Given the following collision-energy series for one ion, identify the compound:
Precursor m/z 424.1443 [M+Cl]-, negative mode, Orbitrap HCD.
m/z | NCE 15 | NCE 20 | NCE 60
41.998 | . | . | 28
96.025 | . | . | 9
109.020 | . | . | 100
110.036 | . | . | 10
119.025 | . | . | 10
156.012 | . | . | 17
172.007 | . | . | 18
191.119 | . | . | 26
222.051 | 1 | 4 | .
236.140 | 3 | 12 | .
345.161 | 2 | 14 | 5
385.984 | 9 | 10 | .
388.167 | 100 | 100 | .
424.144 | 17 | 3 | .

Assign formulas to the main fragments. 388.167 C17H24F2N3O5-, 345.161 C16H23F2N2O4-, 236.140 C12H18N3O2-, 119.025 C6H3N2O-, 110.036 C4H4N3O-, 41.998 CNO-. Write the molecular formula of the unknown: C17H25F2N3O5. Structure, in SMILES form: c1(NC(=O)C(CCC)CCC)ccn(C2OC(CO)C(O)C2(F)F)c(=O)n1.
